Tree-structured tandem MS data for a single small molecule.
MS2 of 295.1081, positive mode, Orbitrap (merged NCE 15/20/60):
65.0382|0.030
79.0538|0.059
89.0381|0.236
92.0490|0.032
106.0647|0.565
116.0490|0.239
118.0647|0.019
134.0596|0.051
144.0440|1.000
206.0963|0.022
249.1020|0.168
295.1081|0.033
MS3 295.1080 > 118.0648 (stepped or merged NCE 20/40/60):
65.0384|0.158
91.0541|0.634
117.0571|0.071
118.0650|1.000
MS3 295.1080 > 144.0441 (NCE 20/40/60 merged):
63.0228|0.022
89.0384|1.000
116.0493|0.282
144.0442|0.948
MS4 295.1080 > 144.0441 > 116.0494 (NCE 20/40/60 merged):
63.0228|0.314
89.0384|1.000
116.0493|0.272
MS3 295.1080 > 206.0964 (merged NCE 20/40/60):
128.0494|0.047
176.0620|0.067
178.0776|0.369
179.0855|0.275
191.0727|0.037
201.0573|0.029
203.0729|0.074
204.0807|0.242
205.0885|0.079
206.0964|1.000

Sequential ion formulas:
C17H15N2O3+ -(C9H7NO3)-> C8H8N+
C17H15N2O3+ -(C8H9NO2)-> C9H6NO+ -(CO)-> C8H6N+
1. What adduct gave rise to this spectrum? [M+H]+
2. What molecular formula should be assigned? C17H14N2O3
3. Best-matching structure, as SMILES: C(NC(=O)c1cc2ccccc2[nH]1)(C(=O)O)c1ccccc1
